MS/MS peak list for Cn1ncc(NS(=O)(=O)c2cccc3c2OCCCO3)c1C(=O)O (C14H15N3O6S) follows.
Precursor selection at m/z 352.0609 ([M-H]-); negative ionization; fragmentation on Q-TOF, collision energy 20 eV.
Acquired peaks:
[(249.022 : 275) | (267.032 : 999) | (308.071 : 935) | (352.061 : 399)]
